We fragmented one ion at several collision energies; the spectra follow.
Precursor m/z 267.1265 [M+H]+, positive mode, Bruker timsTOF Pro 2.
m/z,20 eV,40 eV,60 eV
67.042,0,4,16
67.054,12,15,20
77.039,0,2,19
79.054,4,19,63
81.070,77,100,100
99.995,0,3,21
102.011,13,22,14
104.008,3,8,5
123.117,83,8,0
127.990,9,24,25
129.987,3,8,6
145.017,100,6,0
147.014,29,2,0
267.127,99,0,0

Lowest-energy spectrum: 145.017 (C5H6ClN2O+) on top. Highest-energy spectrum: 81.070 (C6H9+) on top.
fragments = 145.017 C5H6ClN2O+, 127.990 C5H3ClNO+, 123.117 C9H15+, 102.011 C4H5ClN+, 99.995 C4H3ClN+, 81.070 C6H9+, 79.054 C6H7+, 67.054 C5H7+
formula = C14H19ClN2O
smiles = CC(NC(=O)c1cc(Cl)c[nH]1)C1CC2CCC1C2
